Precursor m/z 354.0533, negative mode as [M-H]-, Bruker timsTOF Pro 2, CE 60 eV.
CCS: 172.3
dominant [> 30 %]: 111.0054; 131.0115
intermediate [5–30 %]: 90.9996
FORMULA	C15H12F3N3O2S
PRECURSOR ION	C15H11F3N3O2S-
FRAGMENTS	131.0115 C6H2F3-, 111.0054 C6HF2-
SMILES	CCNc1ccc(C#N)cc1NS(=O)(=O)c1ccc(F)c(F)c1F
NAME	N-[5-cyano-2-(ethylamino)phenyl]-2,3,4-trifluorobenzene-1-sulfonamide
